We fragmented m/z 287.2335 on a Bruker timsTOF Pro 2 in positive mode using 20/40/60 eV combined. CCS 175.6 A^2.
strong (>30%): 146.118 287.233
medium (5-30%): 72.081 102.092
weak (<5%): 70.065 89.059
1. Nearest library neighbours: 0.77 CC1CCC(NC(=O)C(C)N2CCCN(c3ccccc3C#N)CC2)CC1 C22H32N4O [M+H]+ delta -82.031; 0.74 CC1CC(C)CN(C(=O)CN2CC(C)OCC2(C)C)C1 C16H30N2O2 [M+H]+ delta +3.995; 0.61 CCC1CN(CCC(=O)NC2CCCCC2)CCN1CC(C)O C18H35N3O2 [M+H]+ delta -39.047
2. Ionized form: [M+H]+
3. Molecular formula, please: C15H30N2O3
4. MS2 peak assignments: 146.118 C7H16NO2+; 102.092 C5H12NO+; 72.081 C4H10N+
5. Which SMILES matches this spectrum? COCC(O)CN(C)C(C)C(=O)NC1CCC(C)CC1
